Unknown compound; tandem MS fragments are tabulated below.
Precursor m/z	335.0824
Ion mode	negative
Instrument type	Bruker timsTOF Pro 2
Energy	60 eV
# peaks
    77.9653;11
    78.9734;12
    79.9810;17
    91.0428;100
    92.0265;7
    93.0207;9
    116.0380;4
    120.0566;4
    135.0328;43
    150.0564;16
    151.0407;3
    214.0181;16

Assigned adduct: [M-H]-. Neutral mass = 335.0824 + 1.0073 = 336.0897 Da.
94 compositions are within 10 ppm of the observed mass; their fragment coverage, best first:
C14H16N4O4S +1.3 ppm, 100%
C11H17FN4O5S -2.1 ppm, 100%
C12H21N2O5PS -3.6 ppm, 100%
Rather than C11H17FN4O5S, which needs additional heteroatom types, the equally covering C14H16N4O4S is selected (+1.3 ppm, RDBE 9).
Main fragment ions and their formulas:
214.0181 C8H8NO4S-, loss of C6H7N3
120.0566 C6H6N3-, loss of C8H9NO4S
93.0207 C3HN4-, loss of C11H14O4S
92.0265 C4H2N3-, loss of C10H13NO4S
79.9810 H2NO2S-, loss of C14H13N3O2
78.9734 HNO2S-, loss of C14H14N3O2
77.9653 NO2S-, loss of C14H15N3O2
The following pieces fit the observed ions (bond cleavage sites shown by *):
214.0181 *NS(=O)(=O)c1cccc(C(=O)OC)c1
120.0566 *C1(c2nnc[nH]2)CCC1
79.9810 *NS(*)(=O)=O
78.9734 *NS(*)(=O)=O
Record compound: methyl 3-{[1-(4H-1,2,4-triazol-3-yl)cyclobutyl]sulfamoyl}benzoate [C14H16N4O4S] COC(=O)c1cccc(S(=O)(=O)NC2(c3nnc[nH]3)CCC2)c1
